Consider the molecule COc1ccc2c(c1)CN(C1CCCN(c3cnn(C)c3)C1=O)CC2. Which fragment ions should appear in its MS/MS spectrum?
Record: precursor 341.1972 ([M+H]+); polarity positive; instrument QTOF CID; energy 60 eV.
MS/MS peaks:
82.0659[0.08] (C5H8N+), 91.0548[0.05] (C7H7+), 105.0707[0.04] (C8H9+), 108.0565[0.30] (C5H6N3+), 110.0720[0.09] (C5H8N3+), 134.0725[0.04] (C7H8N3+), 135.0813[0.20] (C9H11O+), 148.0762[0.08] (C9H10NO+), 148.0880[0.18] (C8H10N3+), 150.1035[1.00] (C8H12N3+), 162.0922[0.07] (C10H12NO+), 172.1123[0.04] (C12H14N+), 178.0980[0.07] (C9H12N3O+), 200.1077[0.12] (C13H14NO+), 216.1389[0.11] (C14H18NO+)
